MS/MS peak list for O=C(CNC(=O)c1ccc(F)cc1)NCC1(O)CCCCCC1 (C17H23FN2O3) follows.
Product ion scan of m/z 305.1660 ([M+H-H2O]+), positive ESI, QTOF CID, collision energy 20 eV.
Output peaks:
mz <- c(109.1019, 123.0247, 126.1284, 152.0516, 180.0466, 197.0727, 305.1664)
intensity <- c(42, 29, 55, 28, 100, 10, 16)
